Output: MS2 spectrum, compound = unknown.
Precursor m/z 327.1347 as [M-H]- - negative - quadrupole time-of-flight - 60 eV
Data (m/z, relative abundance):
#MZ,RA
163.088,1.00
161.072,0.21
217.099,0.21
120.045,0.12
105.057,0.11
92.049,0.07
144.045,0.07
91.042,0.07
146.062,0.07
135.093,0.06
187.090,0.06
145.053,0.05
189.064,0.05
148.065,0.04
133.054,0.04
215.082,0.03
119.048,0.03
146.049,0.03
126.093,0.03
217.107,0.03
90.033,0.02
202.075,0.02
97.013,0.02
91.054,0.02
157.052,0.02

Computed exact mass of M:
328.1423
Deduce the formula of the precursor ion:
C18H19N2O4-
Assign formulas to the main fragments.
217.099 C12H13N2O2-; 163.088 C9H11N2O-; 161.072 C9H9N2O-; 120.045 C7H6NO-; 92.049 C6H6N-
Calculated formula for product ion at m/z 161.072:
C9H9N2O-
Product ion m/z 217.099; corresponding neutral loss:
C6H6O2
Based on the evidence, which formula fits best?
C18H20N2O4
Sum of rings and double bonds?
10
Functional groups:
carboxylic acid; amide; benzene ring
Proposed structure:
C(=O)(O)C1C2C=CC(C2)C1C(=O)Nc1cccc(C(=O)N(C)C)c1
Which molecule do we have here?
3-{[3-(dimethylcarbamoyl)phenyl]carbamoyl}bicyclo[2.2.1]hept-5-ene-2-carboxylic acid
